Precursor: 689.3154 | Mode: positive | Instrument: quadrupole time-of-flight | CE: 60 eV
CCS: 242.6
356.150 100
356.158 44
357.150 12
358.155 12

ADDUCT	[2M+Na]+
FORMULA	C16H23N5OS
